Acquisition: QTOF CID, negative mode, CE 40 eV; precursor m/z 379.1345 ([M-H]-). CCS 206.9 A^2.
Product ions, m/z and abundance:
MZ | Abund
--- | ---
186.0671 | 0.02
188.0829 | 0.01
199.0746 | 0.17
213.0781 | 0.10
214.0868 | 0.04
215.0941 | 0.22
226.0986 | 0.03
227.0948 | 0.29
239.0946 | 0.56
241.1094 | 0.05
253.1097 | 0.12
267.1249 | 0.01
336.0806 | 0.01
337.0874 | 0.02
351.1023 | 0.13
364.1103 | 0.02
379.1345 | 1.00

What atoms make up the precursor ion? C21H20ClN4O-. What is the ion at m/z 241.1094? C13H13N4O-. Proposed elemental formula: C21H21ClN4O. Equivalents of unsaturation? 13. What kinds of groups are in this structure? benzene ring, pyridine, pyrrolidine, pyrimidine, aryl chloride. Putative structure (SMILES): CCc1cc(=O)[nH]c(-c2ccc(N3CCCC3c3ccc(Cl)cc3)nc2)n1.
